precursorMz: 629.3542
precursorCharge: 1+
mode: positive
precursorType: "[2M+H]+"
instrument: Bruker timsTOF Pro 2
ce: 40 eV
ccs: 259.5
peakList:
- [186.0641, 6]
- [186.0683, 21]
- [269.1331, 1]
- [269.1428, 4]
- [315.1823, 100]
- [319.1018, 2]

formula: C17H22N4O2
precursor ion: C34H45N8O4+
fragments: 315.1823 C17H23N4O2+
smiles: O=C(c1cn(C)nc1-c1cccnc1)N1CCC(OCC)CC1
